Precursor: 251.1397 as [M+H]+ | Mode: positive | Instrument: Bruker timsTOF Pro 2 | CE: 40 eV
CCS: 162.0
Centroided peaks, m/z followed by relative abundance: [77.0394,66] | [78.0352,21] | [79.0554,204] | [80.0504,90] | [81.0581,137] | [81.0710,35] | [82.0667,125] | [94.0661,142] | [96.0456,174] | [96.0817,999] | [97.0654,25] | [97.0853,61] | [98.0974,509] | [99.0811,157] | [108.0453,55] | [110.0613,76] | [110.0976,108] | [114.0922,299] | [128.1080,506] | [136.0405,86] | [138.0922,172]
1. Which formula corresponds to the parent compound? C13H18N2O3
2. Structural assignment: CC1C(O)CCCN1C(=O)COc1cccnc1
